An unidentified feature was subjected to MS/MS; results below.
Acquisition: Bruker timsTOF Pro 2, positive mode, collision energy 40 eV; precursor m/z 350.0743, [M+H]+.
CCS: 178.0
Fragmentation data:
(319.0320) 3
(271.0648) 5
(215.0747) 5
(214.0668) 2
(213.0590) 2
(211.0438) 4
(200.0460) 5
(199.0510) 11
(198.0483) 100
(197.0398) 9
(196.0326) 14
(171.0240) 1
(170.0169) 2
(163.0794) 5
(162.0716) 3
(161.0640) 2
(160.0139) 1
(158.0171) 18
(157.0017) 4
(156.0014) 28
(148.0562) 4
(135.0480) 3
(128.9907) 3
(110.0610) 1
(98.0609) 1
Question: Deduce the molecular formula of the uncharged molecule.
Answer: C13H17ClFN3O3S
Question: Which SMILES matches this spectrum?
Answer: CNS(=O)(=O)CC(=O)NC1CCN(c2ccc(F)c(Cl)c2)C1
